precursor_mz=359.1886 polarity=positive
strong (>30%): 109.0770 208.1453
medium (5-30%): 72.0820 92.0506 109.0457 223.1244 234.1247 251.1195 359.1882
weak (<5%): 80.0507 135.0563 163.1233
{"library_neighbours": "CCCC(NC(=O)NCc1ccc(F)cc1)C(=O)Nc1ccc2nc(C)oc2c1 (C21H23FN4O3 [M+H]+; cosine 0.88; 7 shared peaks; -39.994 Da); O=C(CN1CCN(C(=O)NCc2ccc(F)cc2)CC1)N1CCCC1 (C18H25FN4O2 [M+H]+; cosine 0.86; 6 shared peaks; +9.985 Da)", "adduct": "[M+H]+", "formula": "C19H23FN4O2", "fragments": "251.1195 C13H16FN2O2+; 223.1244 C12H16FN2O+; 109.0457 C7H6F+", "name": "2-({[(4-fluorophenyl)methyl]carbamoyl}amino)-N-[(pyridin-3-yl)methyl]pentanamide", "smiles": "c1cc(F)ccc1CNC(=O)NC(CCC)C(=O)NCc1cccnc1", "instrument": "Bruker timsTOF Pro 2", "collision_energy": "stepped 20/40/60 eV", "ccs": "179.5"}
